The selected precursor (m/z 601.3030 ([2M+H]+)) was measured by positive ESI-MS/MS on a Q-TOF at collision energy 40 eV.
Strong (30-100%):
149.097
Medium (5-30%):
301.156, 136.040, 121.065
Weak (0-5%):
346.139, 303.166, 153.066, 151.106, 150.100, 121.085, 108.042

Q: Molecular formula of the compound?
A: C17H20N2O3
Q: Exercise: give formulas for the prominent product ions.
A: 301.156 C17H21N2O3+; 153.066 C7H9N2O2+; 149.097 C10H13O+; 136.040 C7H6NO2+; 121.065 C8H9O+
Q: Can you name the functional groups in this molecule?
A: amide; methoxy; benzene ring; pyridine
Q: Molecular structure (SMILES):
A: CCC(NC(=O)Cn1ccccc1=O)c1ccc(OC)cc1
